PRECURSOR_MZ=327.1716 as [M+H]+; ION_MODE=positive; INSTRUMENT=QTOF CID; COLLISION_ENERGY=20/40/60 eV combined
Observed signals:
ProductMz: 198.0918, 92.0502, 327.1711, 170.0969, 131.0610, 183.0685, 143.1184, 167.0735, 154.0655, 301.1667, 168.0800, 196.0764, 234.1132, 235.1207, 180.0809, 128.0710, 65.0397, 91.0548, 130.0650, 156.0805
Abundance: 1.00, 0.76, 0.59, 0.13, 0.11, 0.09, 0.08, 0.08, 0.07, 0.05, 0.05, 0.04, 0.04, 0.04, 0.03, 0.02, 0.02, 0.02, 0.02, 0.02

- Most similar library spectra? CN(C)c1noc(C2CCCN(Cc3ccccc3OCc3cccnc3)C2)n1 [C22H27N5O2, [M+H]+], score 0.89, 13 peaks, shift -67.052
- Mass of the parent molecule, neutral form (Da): 326.1630
- What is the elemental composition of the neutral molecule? C19H22N2O3
- Which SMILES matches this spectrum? O=C(O)C1CCN(Cc2ccccc2OCc2cccnc2)CC1
